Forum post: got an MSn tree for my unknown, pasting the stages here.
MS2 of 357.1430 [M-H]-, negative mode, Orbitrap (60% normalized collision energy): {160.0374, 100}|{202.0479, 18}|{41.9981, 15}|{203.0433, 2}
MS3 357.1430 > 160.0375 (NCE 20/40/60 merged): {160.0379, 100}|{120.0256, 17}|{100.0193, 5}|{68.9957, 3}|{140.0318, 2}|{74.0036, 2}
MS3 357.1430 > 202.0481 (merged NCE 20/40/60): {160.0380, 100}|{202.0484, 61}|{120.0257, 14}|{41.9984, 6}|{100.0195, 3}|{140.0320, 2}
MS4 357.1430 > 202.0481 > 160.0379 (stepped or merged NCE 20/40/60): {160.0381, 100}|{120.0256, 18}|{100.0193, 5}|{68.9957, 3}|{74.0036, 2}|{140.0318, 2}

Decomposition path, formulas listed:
C17H20F3N2O3- -(C10H15NO3)-> C7H5F3N-
C17H20F3N2O3- -(C8H13NO2)-> C9H7F3NO- -(C2H2O)-> C7H5F3N-
1. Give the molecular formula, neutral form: C17H21F3N2O3
2. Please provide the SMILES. CC(=O)Nc1cc(C(=O)NC2CCC(CO)CC2)cc(C(F)(F)F)c1
